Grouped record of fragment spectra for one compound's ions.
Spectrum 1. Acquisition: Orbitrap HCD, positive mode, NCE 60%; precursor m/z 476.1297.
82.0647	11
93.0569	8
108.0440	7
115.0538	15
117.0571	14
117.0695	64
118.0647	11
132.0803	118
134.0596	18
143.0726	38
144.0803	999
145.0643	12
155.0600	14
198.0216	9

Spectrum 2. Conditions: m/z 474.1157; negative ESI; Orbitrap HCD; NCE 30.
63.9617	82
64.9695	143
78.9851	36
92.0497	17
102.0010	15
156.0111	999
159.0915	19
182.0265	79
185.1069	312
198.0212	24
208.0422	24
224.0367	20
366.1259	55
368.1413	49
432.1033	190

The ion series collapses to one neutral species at 475.1224 from 476.1297 as [M+H]+; 475.1230 from 474.1157 as [M-H]-.
Which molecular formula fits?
C22H25N3O5S2
Molecular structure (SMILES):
CC(=O)Nc1ccc(S(=O)(=O)C2CS(=O)(=O)CC2NCCc2c[nH]c3ccccc23)cc1
